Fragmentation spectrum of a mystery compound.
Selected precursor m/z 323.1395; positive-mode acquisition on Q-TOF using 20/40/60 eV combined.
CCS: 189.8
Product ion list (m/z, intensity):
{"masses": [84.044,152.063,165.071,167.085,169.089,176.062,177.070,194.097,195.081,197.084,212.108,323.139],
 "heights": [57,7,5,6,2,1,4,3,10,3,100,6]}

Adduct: [M+H]+
Precursor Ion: C19H19N2O3+
Fragments: 212.108 C14H14NO+, 195.081 C14H11O+, 167.085 C13H11+, 152.063 C12H8+, 84.044 C4H6NO+
Formula: C19H18N2O3
Rdbe: 12
Smiles: O=C1CCC(C(=O)Nc2cccc(-c3ccc4c(c3)CCO4)c2)N1
